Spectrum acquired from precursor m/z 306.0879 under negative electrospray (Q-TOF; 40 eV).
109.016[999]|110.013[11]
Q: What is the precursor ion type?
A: [M-H]-
Q: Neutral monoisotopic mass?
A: 307.0948
Q: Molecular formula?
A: C12H14ClN7O
Q: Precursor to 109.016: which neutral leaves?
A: C9H12ClN3
Q: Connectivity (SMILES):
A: O=C(Nc1nnc[nH]1)c1nc(N2CCCCC2)ncc1Cl
